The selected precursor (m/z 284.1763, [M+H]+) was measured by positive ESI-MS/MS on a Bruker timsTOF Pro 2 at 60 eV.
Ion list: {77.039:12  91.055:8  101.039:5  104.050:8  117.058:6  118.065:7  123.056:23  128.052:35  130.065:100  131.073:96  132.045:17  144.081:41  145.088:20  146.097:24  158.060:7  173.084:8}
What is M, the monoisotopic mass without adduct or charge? 283.1685
Precursor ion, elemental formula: C17H22N3O+
Exercise: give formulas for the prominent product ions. 146.097 C10H12N+, 144.081 C10H10N+, 131.073 C9H9N+, 130.065 C9H8N+, 123.056 C6H7N2O+
Peak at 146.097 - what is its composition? C10H12N+
Neutral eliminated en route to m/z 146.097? C7H10N2O
Diagnostic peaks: 77.039 = phenyl
Q: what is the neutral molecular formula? C17H21N3O
Count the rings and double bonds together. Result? 9
Groups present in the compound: amide; benzene ring; pyrazole
Structure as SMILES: C(=O)(c1c(C)cnn1C)N1c2ccccc2C(C)(C)C1C
